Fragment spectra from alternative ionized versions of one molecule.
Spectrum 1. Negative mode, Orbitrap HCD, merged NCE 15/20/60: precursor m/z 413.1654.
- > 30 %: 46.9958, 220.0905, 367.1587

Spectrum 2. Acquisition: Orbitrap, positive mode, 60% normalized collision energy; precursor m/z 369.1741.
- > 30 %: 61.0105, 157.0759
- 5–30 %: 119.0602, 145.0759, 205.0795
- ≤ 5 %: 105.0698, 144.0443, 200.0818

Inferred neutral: 368.1672 from 413.1654 as [M+HCOO]-; 368.1668 from 369.1741 as [M+H]+
What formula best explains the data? C20H24N4OS. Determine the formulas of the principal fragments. from the [M+HCOO]- precursor, 367.1587 C20H23N4OS-, 220.0905 C11H14N3S-, 46.9958 CH3S-. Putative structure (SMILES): CSCCC(NC(=O)NCCc1ccccc1)c1nc2ccccc2[nH]1.
